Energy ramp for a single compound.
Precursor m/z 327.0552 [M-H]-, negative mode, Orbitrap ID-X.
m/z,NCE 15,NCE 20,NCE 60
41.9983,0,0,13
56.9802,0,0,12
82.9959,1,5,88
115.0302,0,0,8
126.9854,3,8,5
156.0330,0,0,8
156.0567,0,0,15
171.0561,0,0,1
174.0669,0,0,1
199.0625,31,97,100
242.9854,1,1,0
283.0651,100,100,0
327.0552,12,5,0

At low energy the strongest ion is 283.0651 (C14H11N4OS-), but at high energy 199.0625 (C10H7N4O-) outgrows it.
{"formula": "C15H12N4O3S", "smiles": "Cc1nc(-c2cccc(NC(=O)c3ccc(C(=O)O)s3)c2)n[nH]1", "name": "5-{[3-(5-methyl-1H-1,2,4-triazol-3-yl)phenyl]carbamoyl}thiophene-2-carboxylic acid"}
